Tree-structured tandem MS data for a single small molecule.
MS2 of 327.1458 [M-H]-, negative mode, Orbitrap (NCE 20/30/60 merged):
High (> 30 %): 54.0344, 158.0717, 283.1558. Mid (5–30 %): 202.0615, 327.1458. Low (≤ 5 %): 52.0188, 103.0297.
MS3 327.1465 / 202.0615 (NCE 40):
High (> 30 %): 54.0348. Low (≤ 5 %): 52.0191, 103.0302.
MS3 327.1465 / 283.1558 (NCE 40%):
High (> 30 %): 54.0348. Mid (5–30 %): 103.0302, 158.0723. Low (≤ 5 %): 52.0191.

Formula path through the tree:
C17H19N4O3-, minus C7H11NO gives C10H8N3O2-
C17H19N4O3-, minus CO2 gives C16H19N4O-
{"formula": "C17H20N4O3", "smiles": "Cn1nc(-c2ccncc2)cc1C(=O)N1CCCCC1CC(=O)O"}
